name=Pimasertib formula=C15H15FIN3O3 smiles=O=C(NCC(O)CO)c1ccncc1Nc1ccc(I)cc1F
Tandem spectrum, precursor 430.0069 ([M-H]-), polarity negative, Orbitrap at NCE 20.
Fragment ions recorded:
m/z 126.9046,11 [I-] 137.0351,10 312.9640,4 [C11H7FIN2-] 335.9611,4 [C12H7IN3O-] 409.9989,45 [C15H13IN3O3-] 430.0051,100 [C15H14FIN3O3-]
